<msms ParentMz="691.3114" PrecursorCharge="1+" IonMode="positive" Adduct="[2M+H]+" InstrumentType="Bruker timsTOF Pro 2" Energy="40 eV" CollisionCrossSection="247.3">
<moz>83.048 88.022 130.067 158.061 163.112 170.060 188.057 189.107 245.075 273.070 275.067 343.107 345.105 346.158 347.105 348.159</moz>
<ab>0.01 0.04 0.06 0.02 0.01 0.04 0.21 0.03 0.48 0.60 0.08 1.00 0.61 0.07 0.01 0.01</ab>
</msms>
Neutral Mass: 345.1511
Formula: C18H23N3O2S
Fragments: 245.075 C13H13N2OS+; 130.067 C9H8N+; 88.022 C3H6NS+
Diagnostic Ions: 130.067 = indolylmethyl (quinolinium)
Smiles: CC(C)N(C)C(=O)C1CSCN1C(=O)Cc1c[nH]c2ccccc12
